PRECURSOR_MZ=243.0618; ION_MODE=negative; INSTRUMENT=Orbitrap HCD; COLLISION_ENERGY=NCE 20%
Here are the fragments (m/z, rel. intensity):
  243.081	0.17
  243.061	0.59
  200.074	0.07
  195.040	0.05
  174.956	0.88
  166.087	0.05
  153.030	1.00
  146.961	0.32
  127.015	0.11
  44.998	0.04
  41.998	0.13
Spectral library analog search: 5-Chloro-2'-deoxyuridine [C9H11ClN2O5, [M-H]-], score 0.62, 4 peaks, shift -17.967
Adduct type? [M-H]-
State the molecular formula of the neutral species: C9H12N2O6
